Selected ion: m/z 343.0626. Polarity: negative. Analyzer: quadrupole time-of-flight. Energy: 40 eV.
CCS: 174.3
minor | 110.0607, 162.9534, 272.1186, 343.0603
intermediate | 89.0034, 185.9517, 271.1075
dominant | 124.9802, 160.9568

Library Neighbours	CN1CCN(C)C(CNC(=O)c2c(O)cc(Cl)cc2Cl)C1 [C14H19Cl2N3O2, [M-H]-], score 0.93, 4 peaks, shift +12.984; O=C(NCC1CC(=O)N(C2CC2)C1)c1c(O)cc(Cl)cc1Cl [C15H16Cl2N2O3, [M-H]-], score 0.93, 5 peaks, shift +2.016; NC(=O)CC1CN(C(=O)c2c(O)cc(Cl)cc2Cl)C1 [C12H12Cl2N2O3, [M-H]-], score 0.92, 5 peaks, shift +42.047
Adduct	[M-H]-
Formula	C15H18Cl2N2O3
Fragments	185.9517 C7H2Cl2NO-; 160.9568 C6H3Cl2O-; 124.9802 C6H2ClO-
Smiles	CN(C)C(=O)C1CCCN(C(=O)c2c(O)cc(Cl)cc2Cl)C1
